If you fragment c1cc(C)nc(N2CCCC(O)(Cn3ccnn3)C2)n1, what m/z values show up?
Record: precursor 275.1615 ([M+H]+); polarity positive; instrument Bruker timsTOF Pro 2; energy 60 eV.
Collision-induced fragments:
**abundant [30-100%]** 93.046 [C5H5N2+],122.072 [C6H8N3+],148.088 [C8H10N3+],172.088 [C10H10N3+]
**less abundant [5-30%]** 77.039,80.050 [C5H6N+],110.072 [C5H8N3+],134.072 [C7H8N3+],146.072 [C8H8N3+],147.081,160.088 [C9H10N3+]
CCS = 156.8
